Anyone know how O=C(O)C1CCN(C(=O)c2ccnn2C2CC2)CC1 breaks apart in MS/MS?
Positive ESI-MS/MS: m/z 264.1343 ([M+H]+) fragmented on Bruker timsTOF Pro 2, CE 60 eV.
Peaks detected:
{"data": [[65.039, 2], [67.018, 3], [67.042, 4], [77.039, 8], [78.033, 4], [80.049, 26], [81.045, 4], [82.065, 30], [84.081, 5], [92.037, 10], [92.049, 2], [94.067, 3], [95.024, 100], [105.044, 2], [107.061, 4]]}
